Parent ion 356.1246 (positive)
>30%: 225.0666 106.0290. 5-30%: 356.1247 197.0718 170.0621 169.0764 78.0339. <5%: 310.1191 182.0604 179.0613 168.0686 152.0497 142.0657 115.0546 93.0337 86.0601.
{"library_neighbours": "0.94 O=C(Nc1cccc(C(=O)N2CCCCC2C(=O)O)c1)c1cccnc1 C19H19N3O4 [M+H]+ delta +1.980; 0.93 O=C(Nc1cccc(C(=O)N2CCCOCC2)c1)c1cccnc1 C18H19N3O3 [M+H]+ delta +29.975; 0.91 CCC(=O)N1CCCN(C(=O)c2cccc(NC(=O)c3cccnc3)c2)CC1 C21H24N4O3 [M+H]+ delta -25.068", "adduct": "[M+H]+", "candidate_formulas": "C12H22ClF4NO4 (-0.1 ppm), C18H17N3O5 (+1.4 ppm), C14H23ClFNO6 (-7.0 ppm); 85 CHNOPSFCl formulas within 10 ppm", "formula": "C18H17N3O5", "name": "4-[3-(pyridine-3-amido)benzoyl]morpholine-2-carboxylic acid", "smiles": "O=C(Nc1cccc(C(=O)N2CCOC(C(=O)O)C2)c1)c1cccnc1", "instrument": "Bruker timsTOF Pro 2", "collision_energy": "stepped 20/40/60 eV", "ccs": "176.0"}
